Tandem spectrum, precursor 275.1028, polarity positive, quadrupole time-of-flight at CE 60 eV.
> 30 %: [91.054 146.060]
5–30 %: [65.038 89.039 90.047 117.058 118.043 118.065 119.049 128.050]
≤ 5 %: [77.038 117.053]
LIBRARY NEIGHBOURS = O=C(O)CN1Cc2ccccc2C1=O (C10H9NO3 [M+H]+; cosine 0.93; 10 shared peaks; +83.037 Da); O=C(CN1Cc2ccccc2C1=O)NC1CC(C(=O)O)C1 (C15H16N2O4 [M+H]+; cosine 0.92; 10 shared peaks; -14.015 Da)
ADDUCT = [M+H]+
NEUTRAL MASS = 274.0954
FORMULA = C14H14N2O4
NAME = 1-[2-(1-oxo-2,3-dihydro-1H-isoindol-2-yl)acetamido]cyclopropane-1-carboxylic acid
SMILES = O=C(CN1Cc2ccccc2C1=O)NC1(C(=O)O)CC1
